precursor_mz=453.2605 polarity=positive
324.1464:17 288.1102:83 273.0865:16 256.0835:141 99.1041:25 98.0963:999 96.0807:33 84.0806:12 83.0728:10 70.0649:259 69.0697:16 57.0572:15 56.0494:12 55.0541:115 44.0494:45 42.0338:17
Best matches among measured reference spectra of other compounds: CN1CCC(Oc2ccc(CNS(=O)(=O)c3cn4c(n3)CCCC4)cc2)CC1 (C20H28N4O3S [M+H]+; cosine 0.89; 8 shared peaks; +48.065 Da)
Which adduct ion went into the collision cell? [M+H]+
Formula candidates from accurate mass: C24H32N6O3 (-0.8 ppm), C19H33ClN10O (+1.1 ppm), C16H34ClFN10O2 (-1.4 ppm), C29H37FOS (-3.7 ppm); 53 CHNOPSFCl formulas within 5 ppm
Formula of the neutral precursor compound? C24H32N6O3
Fragment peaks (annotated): 288.1102 C13H14N5O3+; 256.0835 C12H10N5O2+; 98.0963 C6H12N+; 96.0807 C6H10N+; 70.0649 C4H8N+; 55.0541 C4H7+; 44.0494 C2H6N+
Unsaturation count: 12
Report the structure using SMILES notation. COc1cc(OC2CCN(C)CC2)ccc1Nc1ncc2c(n1)n(C1CCCC1)c(=O)n2C
Which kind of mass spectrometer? Orbitrap ID-X
Energy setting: NCE 60%
